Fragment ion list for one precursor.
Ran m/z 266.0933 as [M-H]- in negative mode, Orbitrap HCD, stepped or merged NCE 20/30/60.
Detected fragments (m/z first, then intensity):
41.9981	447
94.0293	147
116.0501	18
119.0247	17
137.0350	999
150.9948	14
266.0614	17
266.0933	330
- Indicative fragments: 41.9981 = cyanate
- Formula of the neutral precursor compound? C15H13N3O2
- How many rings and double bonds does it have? 11
- Functional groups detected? amide; benzene ring; pyridine; indole
- SMILES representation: O=C(NCc1cc2ccccc2[nH]1)c1cc[nH]c(=O)c1
